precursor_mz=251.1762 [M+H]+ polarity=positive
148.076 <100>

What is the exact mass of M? 250.1681
Formulas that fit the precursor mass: C14H22N2O2 (+3.2 ppm), C12H27O3P (-3.4 ppm), C9H23ClN6 (+6.6 ppm); 7 CHNOPSFCl formulas within 10 ppm
Which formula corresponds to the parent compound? C14H22N2O2
Which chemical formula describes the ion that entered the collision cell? C14H23N2O2+
Which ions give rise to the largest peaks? 148.076 C9H10NO+
Substructures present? amide; alcohol; aniline nitrogen; benzene ring
2D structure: C(CO)(NC(=O)c1ccc(N(C)C)cc1)C(C)C
Instrument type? Bruker timsTOF Pro 2
Which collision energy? 20 eV
CCS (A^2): 161.3
